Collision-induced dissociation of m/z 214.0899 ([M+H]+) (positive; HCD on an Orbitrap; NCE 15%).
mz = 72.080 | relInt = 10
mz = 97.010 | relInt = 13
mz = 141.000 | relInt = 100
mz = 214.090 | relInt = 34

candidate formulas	C8H9F2N5 (+0.1 ppm), C10H15NO2S (+1.3 ppm), C7H16FNO3S (-4.1 ppm)
formula	C10H15NO2S
fragments	141.000 C6H5O2S+; 97.010 C5H5S+; 72.080 C4H10N+
smiles	C(C)N(CC)Cc1ccc(C(=O)O)s1
